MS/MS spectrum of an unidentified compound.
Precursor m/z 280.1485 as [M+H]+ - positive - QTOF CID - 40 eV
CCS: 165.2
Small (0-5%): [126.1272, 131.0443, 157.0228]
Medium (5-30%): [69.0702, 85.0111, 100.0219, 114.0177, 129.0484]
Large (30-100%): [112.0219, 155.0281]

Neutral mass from [M+H]+: 280.1485 - 1.0073 = 279.1412 Da.
Considering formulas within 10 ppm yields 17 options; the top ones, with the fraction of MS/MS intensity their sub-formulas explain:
C11H22FN3O2S -1.6 ppm, 76%
C14H21N3OS +2.5 ppm, 95%
C12H26NO2PS -3.5 ppm, 66%
C7H18FN9S +8.0 ppm, 77%
m/z 155.0281 -> C6H7N2OS+ (from C14H21N3OS); no match within C7H18FN9S.
Most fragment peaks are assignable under C14H21N3OS, so it is kept (+2.5 ppm, RDBE 6).
Sub-formulas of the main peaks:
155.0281 C6H7N2OS+, loss of C8H15N
129.0484 C5H9N2S+, loss of C9H13NO
112.0219 C5H6NS+, loss of C9H16N2O
100.0219 C4H6NS+, loss of C10H16N2O
69.0702 C5H9+, loss of C9H13N3OS
Give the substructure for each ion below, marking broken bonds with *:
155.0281 *C(=O)NCCc1cscn1
129.0484 *NCCc1cscn1
112.0219 *CCc1cscn1
100.0219 *Cc1cscn1
The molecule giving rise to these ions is CC(C1CC1)N(C(=O)NCCc1cscn1)C1CC1 (C14H21N3OS).
